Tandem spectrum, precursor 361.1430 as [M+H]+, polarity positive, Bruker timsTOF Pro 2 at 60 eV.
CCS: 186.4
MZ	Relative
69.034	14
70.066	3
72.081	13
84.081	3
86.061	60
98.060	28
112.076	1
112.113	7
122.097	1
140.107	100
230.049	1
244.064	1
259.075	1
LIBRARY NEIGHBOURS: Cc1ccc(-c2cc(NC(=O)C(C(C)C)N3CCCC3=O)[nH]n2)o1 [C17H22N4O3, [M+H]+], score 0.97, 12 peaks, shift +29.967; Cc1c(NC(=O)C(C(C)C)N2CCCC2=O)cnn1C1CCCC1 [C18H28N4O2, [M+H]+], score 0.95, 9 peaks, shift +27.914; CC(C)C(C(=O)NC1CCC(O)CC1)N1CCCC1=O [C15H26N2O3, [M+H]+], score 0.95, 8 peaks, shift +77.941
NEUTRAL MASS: 360.1353
CANDIDATE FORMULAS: C10H23Cl2FN8O (+0.4 ppm), C18H21ClN4O2 (+1.2 ppm), C24H21FS (+2.6 ppm), C17H25ClO6 (+4.9 ppm), C15H25ClN4O2S (-8.2 ppm); 92 CHNOPSFCl formulas within 10 ppm
FORMULA: C18H21ClN4O2
FRAGMENTS: 140.107 C8H14NO+, 112.113 C7H14N+, 98.060 C5H8NO+, 86.061 C4H8NO+, 72.081 C4H10N+, 70.066 C4H8N+, 69.034 C4H5O+
DIAGNOSTIC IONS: 72.081 = valine immonium, 70.066 = pyrrolinium (proline/pyrrolidine immonium)
SMILES: CC(C)C(C(=O)Nc1ccn(-c2ccccc2Cl)n1)N1CCCC1=O
